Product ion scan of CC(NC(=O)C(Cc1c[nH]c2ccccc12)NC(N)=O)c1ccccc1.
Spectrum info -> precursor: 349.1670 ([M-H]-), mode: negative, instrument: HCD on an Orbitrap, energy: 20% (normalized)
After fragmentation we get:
mz,intensity,formula
306.1606,999,C19H20N3O-
41.9981,99,CNO-
177.1026,70,C10H13N2O-
349.1665,30,C20H21N4O2-
